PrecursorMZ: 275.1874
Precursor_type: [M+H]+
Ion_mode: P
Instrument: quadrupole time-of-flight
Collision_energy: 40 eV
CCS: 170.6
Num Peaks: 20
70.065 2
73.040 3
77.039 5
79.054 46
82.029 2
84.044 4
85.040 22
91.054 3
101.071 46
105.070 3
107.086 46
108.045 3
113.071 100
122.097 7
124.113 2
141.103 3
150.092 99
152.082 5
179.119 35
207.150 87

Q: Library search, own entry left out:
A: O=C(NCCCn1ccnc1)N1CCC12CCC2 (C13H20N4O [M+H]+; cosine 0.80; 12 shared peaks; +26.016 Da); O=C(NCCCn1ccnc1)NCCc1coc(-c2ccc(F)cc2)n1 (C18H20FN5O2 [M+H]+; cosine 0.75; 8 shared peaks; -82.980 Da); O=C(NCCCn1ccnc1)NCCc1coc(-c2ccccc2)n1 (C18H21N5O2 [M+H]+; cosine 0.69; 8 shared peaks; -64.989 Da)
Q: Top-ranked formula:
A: C15H22N4O
Q: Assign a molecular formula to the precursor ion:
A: C15H23N4O+
Q: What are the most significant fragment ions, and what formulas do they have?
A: 207.150 C12H19N2O+, 150.092 C9H12NO+, 113.071 C5H9N2O+
Q: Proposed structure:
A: O=C(NCCCn1ccnc1)N1CC2C3CCC(C3)C21
